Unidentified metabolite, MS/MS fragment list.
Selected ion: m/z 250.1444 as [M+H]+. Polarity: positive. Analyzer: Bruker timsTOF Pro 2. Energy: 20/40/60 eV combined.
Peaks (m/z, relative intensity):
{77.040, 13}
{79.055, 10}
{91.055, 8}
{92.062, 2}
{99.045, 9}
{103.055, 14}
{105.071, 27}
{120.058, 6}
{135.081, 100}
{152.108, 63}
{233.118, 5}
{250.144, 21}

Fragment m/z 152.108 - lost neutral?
C5H6O2
Fingerprint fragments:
91.055 = benzyl/tropylium, 77.040 = phenyl
What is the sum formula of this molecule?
C14H19NO3
RDB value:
6
Report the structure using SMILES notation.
COc1cccc(CCNC(=O)C2CCOC2)c1
What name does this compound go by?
N-[2-(3-methoxyphenyl)ethyl]oxolane-3-carboxamide
